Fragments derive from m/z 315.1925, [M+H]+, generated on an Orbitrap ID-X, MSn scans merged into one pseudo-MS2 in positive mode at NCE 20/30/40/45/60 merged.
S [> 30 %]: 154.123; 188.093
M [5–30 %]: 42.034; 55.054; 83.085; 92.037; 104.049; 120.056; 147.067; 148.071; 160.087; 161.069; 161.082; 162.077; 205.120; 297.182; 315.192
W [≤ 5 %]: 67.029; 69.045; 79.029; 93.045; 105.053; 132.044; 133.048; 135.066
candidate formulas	C12H27FN2O6 (-0.3 ppm), C16H22N6O (-0.9 ppm), C8H24ClFN10 (-1.8 ppm), C13H23FN6O2 (-4.5 ppm); 10 CHNOPSFCl formulas within 5 ppm
formula	C16H22N6O
fragments	297.182 C16H21N6+; 188.093 C9H10N5+; 162.077 C7H8N5+; 161.082 C8H9N4+; 154.123 C9H16NO+; 120.056 C6H6N3+; 83.085 C6H11+; 55.054 C4H7+
groups	amide, pyrazole
smiles	O=C(NCCNc1ccc(-n2cccn2)nn1)C1CCCCC1
name	N-(2-((6-(1H-pyrazol-1-yl)pyridazin-3-yl)amino)ethyl)cyclohexanecarboxamide
